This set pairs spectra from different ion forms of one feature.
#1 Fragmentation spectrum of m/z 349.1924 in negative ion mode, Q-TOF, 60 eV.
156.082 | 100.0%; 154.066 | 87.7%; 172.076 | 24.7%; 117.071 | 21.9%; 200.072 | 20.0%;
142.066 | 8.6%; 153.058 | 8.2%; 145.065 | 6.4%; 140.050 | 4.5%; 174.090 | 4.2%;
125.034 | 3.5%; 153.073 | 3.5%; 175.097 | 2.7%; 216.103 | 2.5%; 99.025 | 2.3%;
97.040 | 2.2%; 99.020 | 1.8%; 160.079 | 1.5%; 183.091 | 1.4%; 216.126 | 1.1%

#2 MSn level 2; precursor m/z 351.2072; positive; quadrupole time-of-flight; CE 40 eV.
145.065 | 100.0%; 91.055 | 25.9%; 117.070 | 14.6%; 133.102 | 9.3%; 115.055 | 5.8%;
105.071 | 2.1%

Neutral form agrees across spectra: 350.1997 from 349.1924 as [M-H]-, 350.1999 from 351.2072 as [M+H]+.
formula: C22H26N2O2
fragments: from the [M-H]- precursor, 200.072 C12H10NO2-, 172.076 C11H10NO-, 156.082 C11H10N-, 154.066 C11H8N-, 117.071 C9H9-
smiles: CC(NC(=O)CNC(=O)c1ccc2c(c1)CCC2)C(C)c1ccccc1
